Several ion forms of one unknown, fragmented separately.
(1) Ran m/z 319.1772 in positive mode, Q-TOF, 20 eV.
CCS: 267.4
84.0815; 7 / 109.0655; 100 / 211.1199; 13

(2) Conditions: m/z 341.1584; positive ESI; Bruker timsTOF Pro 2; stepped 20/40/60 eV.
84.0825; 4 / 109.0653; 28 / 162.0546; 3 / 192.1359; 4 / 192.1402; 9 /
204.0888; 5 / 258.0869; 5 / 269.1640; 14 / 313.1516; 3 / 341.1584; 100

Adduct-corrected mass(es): 318.1699 from 319.1772 as [M+H]+, 318.1692 from 341.1584 as [M+Na]+.
{"formula": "C16H22N4O3", "fragments": "from the [M+H]+ precursor, 211.1199 C9H15N4O2+, 109.0655 C7H9O+, 84.0815 C5H10N+", "smiles": "n1nn(C2CCN(Cc3ccc(CC)o3)CC2)cc1C(=O)OC", "name": "methyl 1-{1-[(5-ethylfuran-2-yl)methyl]piperidin-4-yl}-1H-1,2,3-triazole-4-carboxylate"}
